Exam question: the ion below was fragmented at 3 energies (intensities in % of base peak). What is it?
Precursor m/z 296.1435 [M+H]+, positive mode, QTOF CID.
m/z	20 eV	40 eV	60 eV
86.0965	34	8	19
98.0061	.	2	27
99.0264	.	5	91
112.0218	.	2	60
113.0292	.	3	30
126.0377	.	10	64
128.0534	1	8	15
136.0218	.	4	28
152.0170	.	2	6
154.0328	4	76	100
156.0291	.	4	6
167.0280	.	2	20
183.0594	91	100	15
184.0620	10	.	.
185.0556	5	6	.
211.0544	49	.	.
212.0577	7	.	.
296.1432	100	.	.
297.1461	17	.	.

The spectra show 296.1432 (C14H22N3O2S+) as the strongest signal at low energy, with 154.0328 (C7H8NOS+) taking its place at high energy.
- Assign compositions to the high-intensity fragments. 211.0544 C9H11N2O2S+, 183.0594 C8H11N2OS+, 167.0280 C7H7N2OS+, 154.0328 C7H8NOS+, 136.0218 C7H6NS+, 128.0534 C6H10NS+, 126.0377 C6H8NS+, 113.0292 C5H7NS+
- MolecularFormula: C14H21N3O2S
- Inferred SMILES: CC(C)c1ncsc1C(=O)NCC(=O)N1CCCCC1
